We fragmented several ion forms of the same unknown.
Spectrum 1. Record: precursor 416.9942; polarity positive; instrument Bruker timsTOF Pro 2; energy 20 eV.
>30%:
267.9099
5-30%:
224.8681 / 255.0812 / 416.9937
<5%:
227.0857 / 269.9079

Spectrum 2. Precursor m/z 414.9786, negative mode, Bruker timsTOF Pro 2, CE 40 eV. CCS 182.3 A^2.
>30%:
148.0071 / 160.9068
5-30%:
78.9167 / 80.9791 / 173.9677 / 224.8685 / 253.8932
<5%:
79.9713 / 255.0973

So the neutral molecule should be 415.9869 from 416.9942 as [M+H]+; 415.9859 from 414.9786 as [M-H]-.
Empirical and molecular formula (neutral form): C15H17BrN2O3S2
What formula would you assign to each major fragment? from the [M-H]- precursor, 224.8685 C4H2BrO2S2-; 173.9677 C5H4NO2S2-; 160.9068 C4H2BrS-; 80.9791 C4HS-; 79.9713 C4S-
Translate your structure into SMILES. Brc1ccc(S(=O)(=O)N(C)CC(=O)Nc2ccccc2CC)s1
